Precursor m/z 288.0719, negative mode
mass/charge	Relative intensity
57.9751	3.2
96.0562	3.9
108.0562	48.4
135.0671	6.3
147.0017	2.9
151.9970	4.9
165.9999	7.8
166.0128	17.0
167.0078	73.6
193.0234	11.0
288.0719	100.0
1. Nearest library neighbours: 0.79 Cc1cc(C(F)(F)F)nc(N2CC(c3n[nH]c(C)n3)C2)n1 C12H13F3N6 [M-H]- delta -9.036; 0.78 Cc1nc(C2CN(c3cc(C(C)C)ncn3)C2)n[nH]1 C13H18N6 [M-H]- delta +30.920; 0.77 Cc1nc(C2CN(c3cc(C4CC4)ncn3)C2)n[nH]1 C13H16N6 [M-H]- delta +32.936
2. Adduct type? [M-H]-
3. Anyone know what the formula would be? C13H12FN5S
4. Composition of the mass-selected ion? C13H11FN5S-
5. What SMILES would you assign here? Cc1nc(C2CN(c3nc4cccc(F)c4s3)C2)n[nH]1
6. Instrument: Orbitrap ID-X
7. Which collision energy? stepped or merged NCE 20/30/60
